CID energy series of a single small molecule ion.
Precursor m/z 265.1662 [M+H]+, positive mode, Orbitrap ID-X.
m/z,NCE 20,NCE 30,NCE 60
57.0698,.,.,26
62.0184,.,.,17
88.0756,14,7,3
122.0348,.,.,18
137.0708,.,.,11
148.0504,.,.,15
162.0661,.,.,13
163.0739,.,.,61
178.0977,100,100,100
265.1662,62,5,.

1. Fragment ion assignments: 178.0977 C9H12N3O+, 163.0739 C8H9N3O+, 162.0661 C8H8N3O+, 148.0504 C7H6N3O+, 122.0348 C5H4N3O+, 88.0756 C4H10NO+, 57.0698 C4H9+
2. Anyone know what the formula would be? C13H20N4O2
3. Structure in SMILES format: CC(C)(C)c1ncc(NC(=O)N2CCOCC2)cn1
